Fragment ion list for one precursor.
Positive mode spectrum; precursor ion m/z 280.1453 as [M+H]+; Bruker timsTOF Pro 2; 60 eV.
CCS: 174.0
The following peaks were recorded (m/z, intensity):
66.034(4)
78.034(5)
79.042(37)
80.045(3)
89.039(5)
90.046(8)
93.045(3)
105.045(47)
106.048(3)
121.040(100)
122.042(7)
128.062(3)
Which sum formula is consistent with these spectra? C17H17N3O. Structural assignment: n1c(-c2ccncc2)noc1-c1ccccc1CC(C)C.
